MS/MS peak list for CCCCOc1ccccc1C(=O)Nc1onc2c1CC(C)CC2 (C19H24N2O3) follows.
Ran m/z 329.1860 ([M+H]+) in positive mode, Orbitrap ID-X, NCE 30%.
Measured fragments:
59.049 12 C3H7O+
107.049 24 C7H7O+
119.049 48 C8H7O+
121.028 17 C7H5O2+
135.044 14 C8H7O2+
136.075 5 C8H10NO+
149.096 5 C10H13O+
159.080 11 C11H11O+
177.091 100 C11H13O2+
230.118 5
286.180 3
329.186 5 C19H25N2O3+
